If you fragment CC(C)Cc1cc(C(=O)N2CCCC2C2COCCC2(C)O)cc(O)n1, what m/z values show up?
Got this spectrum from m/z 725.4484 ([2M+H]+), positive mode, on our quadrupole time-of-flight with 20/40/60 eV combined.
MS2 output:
over 30% | 178.087; 247.144; 345.218; 363.228
up to 5% | 315.207
